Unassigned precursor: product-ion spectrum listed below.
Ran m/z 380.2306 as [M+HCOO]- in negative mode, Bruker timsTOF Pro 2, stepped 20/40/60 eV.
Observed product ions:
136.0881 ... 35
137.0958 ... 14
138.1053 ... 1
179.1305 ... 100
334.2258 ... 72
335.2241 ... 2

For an [M+HCOO]- ion, the uncharged species has mass 380.2306 - 44.9982 = 335.2324 Da.
formula_candidates=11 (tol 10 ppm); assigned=C17H29N5O2; error=+0.8 ppm; rdbe=6
So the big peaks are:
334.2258 C17H28N5O2-, loss of formic acid from the adduct (CH2O2)
179.1305 C9H15N4-, loss of C9H15NO4
136.0881 C7H10N3-, loss of C11H20N2O4
Assign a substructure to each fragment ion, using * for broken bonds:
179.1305 *N1CCn2c(C(C)C)nnc2C1C
Compound: CC1CC(CNC(=O)N2CCn3c(C(C)C)nnc3C2C)CCO1; Formula: C17H29N5O2
